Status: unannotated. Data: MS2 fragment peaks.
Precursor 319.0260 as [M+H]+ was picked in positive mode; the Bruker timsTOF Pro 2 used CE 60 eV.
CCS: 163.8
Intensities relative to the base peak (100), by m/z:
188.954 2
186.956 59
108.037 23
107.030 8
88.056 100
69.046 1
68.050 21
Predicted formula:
C12H13BrF2N2O
Best-matching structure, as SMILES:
FC1CNC(C(=O)NCc2cc(F)ccc2Br)C1
